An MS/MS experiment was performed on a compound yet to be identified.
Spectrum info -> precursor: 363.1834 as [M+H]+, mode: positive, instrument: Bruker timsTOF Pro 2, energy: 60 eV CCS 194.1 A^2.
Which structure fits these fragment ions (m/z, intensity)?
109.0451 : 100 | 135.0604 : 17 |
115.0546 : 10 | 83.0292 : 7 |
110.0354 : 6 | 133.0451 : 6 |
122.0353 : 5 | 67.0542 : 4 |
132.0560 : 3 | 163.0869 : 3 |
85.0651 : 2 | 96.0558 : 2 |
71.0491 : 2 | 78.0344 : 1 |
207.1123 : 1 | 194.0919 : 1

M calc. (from [M+H]+): 363.1834 - 1.0073 = 362.1761 Da
formula_candidates=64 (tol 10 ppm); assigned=C18H23FN4O3; error=+1.9 ppm; rdbe=9
Major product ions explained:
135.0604 C9H8F+, loss of C9H16N4O3
133.0451 C9H6F+, loss of C9H18N4O3
122.0353 C5H4N3O+, loss of C13H20FNO2
115.0546 C9H7+, loss of C9H17FN4O3
110.0354 C4H4N3O+, loss of C14H20FNO2
109.0451 C7H6F+, loss of C11H18N4O3; fluorobenzyl
67.0542 C5H7+, loss of C13H17FN4O3
The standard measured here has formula C18H23FN4O3 and structure O=C(NCC(O)Cc1cccc(F)c1)Nc1cnn(CC2CCCO2)c1.
